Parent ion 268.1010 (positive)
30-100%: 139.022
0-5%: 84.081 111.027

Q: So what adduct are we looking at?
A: [M+H]+
Q: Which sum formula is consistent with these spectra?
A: C13H17NO3S
Q: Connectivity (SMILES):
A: Cc1cc(C(=O)N2CCCCC2C(=O)O)sc1C
Q: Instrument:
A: Bruker timsTOF Pro 2
Q: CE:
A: stepped 20/40/60 eV
Q: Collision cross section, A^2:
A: 159.4
